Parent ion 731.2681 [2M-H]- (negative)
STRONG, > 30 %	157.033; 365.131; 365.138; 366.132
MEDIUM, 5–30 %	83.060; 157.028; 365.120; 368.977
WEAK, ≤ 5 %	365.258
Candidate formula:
C16H22N4O4S
Which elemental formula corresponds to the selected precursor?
C32H43N8O8S2-
What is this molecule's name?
N-(3,4-dimethoxyphenyl)-2-[(5-hydroxy-4-propyl-4H-1,2,4-triazol-3-yl)sulfanyl]propanamide
Structure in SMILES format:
CCCn1c(O)nnc1SC(C)C(=O)Nc1ccc(OC)c(OC)c1
MS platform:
Bruker timsTOF Pro 2
CE:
stepped 20/40/60 eV
CCS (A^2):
262.9
